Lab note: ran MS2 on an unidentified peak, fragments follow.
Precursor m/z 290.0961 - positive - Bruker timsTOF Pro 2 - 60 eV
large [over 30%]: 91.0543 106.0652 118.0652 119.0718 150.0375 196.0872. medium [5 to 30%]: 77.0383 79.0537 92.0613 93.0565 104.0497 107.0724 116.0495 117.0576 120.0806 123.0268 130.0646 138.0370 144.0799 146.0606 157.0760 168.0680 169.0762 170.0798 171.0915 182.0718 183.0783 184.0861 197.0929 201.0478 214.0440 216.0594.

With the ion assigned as [M+H]+, the free molecule has mass 290.0961 - 1.0073 = 289.0888.
We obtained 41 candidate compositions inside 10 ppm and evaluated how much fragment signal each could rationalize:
C14H15N3O2S +1.1 ppm, 92%
C9H10F3N7O -3.7 ppm, 85%
C12H20NO3PS -4.6 ppm, 84%
C9H10F3N7O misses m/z 150.0375; C14H15N3O2S gets it as C8H8NS+.
Best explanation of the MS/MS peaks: C14H15N3O2S (+1.1 ppm, RDBE 9).
Formulas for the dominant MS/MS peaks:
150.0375 C8H8NS+, loss of C6H8N2O2
120.0806 C8H10N+, loss of C6H6N2O2S
118.0652 C8H8N+, loss of C6H8N2O2S
106.0652 C7H8N+, loss of C7H8N2O2S
91.0543 C7H7+, loss of C7H9N3O2S
ID: N(C(=O)COC)c1ccc(Sc2ncccn2)cc1C  FORMULA: C14H15N3O2S
